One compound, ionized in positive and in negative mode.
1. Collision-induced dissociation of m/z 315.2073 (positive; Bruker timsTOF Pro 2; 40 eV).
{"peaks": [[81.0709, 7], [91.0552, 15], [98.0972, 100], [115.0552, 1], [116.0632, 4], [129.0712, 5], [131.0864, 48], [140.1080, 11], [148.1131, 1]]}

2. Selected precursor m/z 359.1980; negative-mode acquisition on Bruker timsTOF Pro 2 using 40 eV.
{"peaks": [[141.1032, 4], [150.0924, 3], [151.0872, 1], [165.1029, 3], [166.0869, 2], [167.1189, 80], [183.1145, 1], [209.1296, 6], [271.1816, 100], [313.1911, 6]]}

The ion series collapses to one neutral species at 314.2000 from 315.2073 as [M+H]+; 314.1998 from 359.1980 as [M+HCOO]-.
Formula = C19H26N2O2
Fragments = from the [M+H]+ precursor, 140.1080 C8H14NO+, 131.0864 C10H11+, 98.0972 C6H12N+, 91.0552 C7H7+, 81.0709 C6H9+
Smiles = CC(=O)NC(CC1CCC1)C(=O)NC1CC(c2ccccc2)C1
